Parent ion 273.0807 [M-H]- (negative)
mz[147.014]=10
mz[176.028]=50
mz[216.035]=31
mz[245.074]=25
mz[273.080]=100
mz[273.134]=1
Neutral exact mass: 274.0888
Candidate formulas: C12H18O5S (+1.8 ppm), C9H19FO6S (-2.4 ppm), C15H15ClN2O (+2.5 ppm), C13H14N4OS (-3.1 ppm); 15 CHNOPSFCl formulas within 5 ppm
Suggest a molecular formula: C13H14N4OS
Looking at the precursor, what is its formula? C13H13N4OS-
Structure, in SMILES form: O=C(Nc1snnc1-c1ccccc1)C1CCCN1
Which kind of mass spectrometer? Orbitrap ID-X
Energy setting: NCE 20
